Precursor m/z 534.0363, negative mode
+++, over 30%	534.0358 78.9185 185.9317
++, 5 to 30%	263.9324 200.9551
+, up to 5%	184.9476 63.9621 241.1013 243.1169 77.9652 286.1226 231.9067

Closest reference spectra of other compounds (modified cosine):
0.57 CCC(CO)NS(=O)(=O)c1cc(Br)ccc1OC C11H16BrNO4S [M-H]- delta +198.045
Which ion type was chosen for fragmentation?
[M-H]-
Chemical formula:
C27H22BrNO4S
What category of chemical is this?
Phenylpropanoids and polyketides / Cinnamic acids and derivatives
SMILES:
COc1ccc(Br)cc1S(=O)(=O)NC(=O)C=Cc1ccccc1Cc1ccc2ccccc2c1
MS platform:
Orbitrap ID-X
Which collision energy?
stepped or merged NCE 20/45/60
